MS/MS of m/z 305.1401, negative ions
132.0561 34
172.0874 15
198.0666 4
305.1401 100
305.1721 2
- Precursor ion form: [M-H]-
- Formulas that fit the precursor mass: C10H22N6O3S (-0.1 ppm), C18H26S2 (-0.7 ppm), C18H18N4O (-2.2 ppm), C11H15FN10 (+2.8 ppm); 14 CHNOPSFCl formulas within 5 ppm
- Empirical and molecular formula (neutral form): C18H18N4O
- For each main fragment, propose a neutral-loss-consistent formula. 198.0666 C11H8N3O-; 172.0874 C10H10N3-; 132.0561 C7H6N3-
- SMILES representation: Cc1cc(NC2CCC(=O)NC2c2ccccc2)ncc1C#N
- Chemical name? rac-4-methyl-6-{[(2R,3S)-6-oxo-2-phenylpiperidin-3-yl]amino}pyridine-3-carbonitrile
- Which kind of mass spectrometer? Orbitrap ID-X
- Collision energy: 20% (normalized)
